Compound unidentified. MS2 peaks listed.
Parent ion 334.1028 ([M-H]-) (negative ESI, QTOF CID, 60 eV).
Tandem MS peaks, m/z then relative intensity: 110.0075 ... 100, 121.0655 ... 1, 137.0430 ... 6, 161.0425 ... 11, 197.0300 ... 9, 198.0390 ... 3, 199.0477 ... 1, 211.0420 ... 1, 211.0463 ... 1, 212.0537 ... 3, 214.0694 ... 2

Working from [M-H]-: M = 334.1028 + 1.0073 = 335.1101 Da.
formula_candidates=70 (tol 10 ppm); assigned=C19H17N3OS; error=+2.5 ppm; rdbe=13
Fragment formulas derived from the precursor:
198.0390 C12H8NS-, loss of C7H8N2O
197.0300 C12H7NS-, loss of C7H9N2O
137.0430 C8H9S-, loss of C11H7N3O
110.0075 C5H4NS-, loss of C14H12N2O
Each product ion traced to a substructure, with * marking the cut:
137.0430 *Sc1ccc(C)c(C)c1
110.0075 *Sc1ncccc1*
The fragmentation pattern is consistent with Cc1ccc(Sc2ncccc2C(=O)Nc2ccncc2)cc1C, formula C19H17N3OS.
